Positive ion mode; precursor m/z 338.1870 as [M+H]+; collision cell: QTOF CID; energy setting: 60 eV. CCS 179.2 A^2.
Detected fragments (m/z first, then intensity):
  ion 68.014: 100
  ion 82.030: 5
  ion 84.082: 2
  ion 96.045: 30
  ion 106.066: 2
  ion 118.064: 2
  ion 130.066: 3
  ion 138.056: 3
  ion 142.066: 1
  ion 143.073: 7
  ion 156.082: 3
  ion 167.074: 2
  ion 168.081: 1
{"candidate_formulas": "C13H23N9S (0.0 ppm), C20H23N3O2 (+2.1 ppm), C15H23F4N3O (+5.9 ppm), C13H20FN9O (+6.6 ppm), C18H22F3N3 (+9.3 ppm); 30 CHNOPSFCl formulas within 10 ppm", "formula": "C20H23N3O2", "fragments": "143.073 C10H9N+; 96.045 C5H6NO+; 82.030 C4H4NO+; 68.014 C3H2NO+", "diagnostic_ions": "84.082 = tetrahydropyridinium (piperidine type)", "smiles": "[nH]1c(C2CCN(C(=O)c3c(CC)noc3C)CC2)cc2ccccc12"}
